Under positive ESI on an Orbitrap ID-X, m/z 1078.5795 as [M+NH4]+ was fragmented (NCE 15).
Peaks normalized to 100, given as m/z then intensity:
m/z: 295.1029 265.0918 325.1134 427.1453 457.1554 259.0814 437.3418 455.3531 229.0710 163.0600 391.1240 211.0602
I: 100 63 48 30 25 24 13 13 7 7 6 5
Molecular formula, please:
C52H84O22
Which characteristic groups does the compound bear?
carboxylic acid, alcohol, glycoside
Which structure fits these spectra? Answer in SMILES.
CC1(C)CCC2(C(=O)O)C(O)CC3(C)C(=CCC4C5(C)CCC(OC6OC(COC7OCC(O)C(O)C7OC7OCC(O)C(O)C7O)C(O)C(O)C6OC6OC(CO)C(O)C(O)C6O)C(C)(C)C5CCC43C)C2C1
Occurs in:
Pithecellobium dulce, Albizia inundata
